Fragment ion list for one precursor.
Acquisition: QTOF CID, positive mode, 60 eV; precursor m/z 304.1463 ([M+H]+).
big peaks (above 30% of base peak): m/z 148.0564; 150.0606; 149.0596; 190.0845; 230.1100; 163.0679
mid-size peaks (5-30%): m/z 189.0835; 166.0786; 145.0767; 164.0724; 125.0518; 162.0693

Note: [M+H]+ assumed; M = 304.1463 - 1.0073 = 303.1390 Da.
Accurate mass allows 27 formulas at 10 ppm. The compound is C16H18FN3O2 (+2.4 ppm, 9 rings plus double bonds).
The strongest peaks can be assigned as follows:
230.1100 C13H13FN3+, loss of C3H6O2 (methyl acetate or propionic acid)
189.0835 C11H10FN2+, loss of C5H9NO2
148.0564 C9H7FN+, loss of C7H12N2O2
Identity: N-[4-(3,5-dimethyl-1H-pyrazol-1-yl)-3-fluorophenyl]oxolane-2-carboxamide, C16H18FN3O2, structure C1(C(=O)Nc2ccc(-n3nc(C)cc3C)c(F)c2)CCCO1.
